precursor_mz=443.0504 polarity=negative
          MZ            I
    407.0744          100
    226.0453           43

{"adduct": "[M+Cl]-", "formula": "C21H17ClN4OS", "smiles": "Nc1c(C(=O)NCCc2ccc(Cl)cc2)sc2nc(-c3ccncc3)ccc12", "instrument": "Orbitrap ID-X", "collision_energy": "20% (normalized)"}
